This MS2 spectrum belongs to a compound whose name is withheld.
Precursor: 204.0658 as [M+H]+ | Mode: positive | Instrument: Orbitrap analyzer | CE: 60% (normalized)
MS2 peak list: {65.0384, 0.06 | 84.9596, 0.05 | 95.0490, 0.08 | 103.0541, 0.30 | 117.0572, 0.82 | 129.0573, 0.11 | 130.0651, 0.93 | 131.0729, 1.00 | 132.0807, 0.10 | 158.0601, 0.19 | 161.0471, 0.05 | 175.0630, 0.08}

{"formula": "C11H9NO3", "smiles": "Cc1nc(-c2ccco2)ccc1C(=O)O"}
